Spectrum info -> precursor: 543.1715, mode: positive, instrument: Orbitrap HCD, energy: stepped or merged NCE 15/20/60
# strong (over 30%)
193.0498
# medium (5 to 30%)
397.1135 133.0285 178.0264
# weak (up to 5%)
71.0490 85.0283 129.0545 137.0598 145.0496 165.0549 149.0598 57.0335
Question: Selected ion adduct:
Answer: [M+H]+
Question: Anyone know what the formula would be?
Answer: C24H30O14
Question: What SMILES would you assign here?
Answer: COc1cc2ccc(=O)oc2cc1OC1OC(COC2OC(C)C(O)C(O)C2O)C(O)C(OC(C)=O)C1O
